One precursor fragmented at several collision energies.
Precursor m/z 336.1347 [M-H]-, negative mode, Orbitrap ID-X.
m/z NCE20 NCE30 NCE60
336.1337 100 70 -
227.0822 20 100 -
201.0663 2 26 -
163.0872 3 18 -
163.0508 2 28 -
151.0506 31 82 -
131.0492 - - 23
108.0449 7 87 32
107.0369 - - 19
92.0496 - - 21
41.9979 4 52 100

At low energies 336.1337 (C19H18N3O3-) dominates the spectrum; 41.9979 (CNO-) does so at high energies.
Question: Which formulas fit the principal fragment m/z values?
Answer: 227.0822 C13H11N2O2-, 163.0872 C9H11N2O-, 163.0508 C8H7N2O2-, 151.0506 C7H7N2O2-, 108.0449 C6H6NO-, 41.9979 CNO-
Question: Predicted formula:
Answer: C19H19N3O3
Question: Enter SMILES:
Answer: Cc1ccc(-c2nc(CCNC(=O)c3ccc(=O)n(C)c3)co2)cc1
